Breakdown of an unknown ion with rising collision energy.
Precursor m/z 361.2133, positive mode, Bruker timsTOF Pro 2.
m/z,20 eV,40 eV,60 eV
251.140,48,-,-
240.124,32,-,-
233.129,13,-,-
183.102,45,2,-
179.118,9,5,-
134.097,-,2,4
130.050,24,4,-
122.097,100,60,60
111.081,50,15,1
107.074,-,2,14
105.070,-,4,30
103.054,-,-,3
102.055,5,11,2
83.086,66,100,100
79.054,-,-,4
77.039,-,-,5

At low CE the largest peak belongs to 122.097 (C8H12N+); by high CE, 83.086 (C6H11+) is largest.
Ion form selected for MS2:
[M+H]+
What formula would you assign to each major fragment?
251.140 C13H19N2O3+, 240.124 C12H18NO4+, 233.129 C13H17N2O2+, 183.102 C10H15O3+, 130.050 C5H8NO3+, 122.097 C8H12N+, 111.081 C7H11O+, 107.074 C7H9N+
Provide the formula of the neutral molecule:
C20H28N2O4
Please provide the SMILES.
Cc1cccc(C)c1NC(=O)CNC(=O)C(C)OC(=O)C1CCCCC1
